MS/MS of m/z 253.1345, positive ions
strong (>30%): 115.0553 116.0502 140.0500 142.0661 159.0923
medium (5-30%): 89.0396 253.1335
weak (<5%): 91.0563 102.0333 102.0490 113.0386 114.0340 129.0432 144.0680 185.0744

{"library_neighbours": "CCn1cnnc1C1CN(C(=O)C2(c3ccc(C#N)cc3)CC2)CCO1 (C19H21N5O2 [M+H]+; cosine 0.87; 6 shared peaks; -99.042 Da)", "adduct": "[M+H-H2O]+", "candidate_formulas": "C13H19FN2O3 (-0.7 ppm), C16H18N2O2 (+3.6 ppm), C11H24FO4P (-6.8 ppm), C11H18F4N2O (+8.4 ppm); 20 CHNOPSFCl formulas within 10 ppm", "formula": "C16H18N2O2", "smiles": "N#Cc1cccc(C2(NC(=O)CC3(O)CCC3)CC2)c1", "name": "N-[1-(3-cyanophenyl)cyclopropyl]-2-(1-hydroxycyclobutyl)acetamide", "instrument": "Bruker timsTOF Pro 2", "collision_energy": "stepped 20/40/60 eV", "ccs": "170.2"}
